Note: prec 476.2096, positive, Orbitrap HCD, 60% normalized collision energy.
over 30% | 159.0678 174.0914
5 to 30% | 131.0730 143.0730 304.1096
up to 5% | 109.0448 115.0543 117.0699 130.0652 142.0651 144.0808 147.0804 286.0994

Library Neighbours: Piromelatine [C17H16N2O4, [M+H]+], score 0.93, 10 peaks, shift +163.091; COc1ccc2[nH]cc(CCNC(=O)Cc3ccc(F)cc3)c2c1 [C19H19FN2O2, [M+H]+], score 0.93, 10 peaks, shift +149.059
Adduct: [M+H]+
Formula: C26H26FN5O3
Precursor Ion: C26H27FN5O3+
Diagnostic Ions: 109.0448 = fluorobenzyl
Groups: amide; lactam; methoxy; benzene ring; indole; pyrazole; aryl fluoride
Smiles: COc1ccc2[nH]cc(CCNC(=O)c3cc4n(n3)CCCN(Cc3ccc(F)cc3)C4=O)c2c1
